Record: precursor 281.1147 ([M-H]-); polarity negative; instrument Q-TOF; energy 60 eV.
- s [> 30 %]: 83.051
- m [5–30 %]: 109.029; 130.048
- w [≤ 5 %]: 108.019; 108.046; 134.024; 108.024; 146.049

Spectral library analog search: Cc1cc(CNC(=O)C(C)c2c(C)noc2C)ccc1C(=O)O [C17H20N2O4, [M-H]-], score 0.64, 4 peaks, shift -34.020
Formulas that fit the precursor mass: C13H18N2O5 (+1.4 ppm), C14H19FN2OS (+6.3 ppm), C13H19ClN4O (-9.8 ppm); 23 CHNOPSFCl formulas within 10 ppm
So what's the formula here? C13H18N2O5
Which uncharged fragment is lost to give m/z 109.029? C7H12N2O3
What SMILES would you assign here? Cc1noc(C)c1C(C)C(=O)N1CCOCC1C(=O)O
Chemical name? 4-[2-(3,5-dimethyl-1,2-oxazol-4-yl)propanoyl]morpholine-3-carboxylic acid
